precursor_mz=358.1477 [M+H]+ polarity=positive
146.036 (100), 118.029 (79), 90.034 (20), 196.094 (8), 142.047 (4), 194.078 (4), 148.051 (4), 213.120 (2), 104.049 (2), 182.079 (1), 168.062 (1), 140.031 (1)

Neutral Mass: 357.1401
Formula: C18H17F2N5O
Smiles: O=C(NCC1CCN(c2ccc(F)c(F)c2)C1)c1ccc2[nH]nnc2c1
Instrument: Bruker timsTOF Pro 2
Collision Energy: 40 eV
Ccs: 185.4
